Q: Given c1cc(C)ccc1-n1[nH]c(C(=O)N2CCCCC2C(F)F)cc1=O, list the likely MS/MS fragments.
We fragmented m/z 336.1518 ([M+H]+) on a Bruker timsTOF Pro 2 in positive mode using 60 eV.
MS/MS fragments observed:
strong (>30%): 201.067 [C11H9N2O2+] 146.061 79.056 91.056 77.040 130.066 [C6H9FNO+] 118.066 103.055 106.066
medium (5-30%): 158.048 130.053 103.043 [C4H6FNO+]
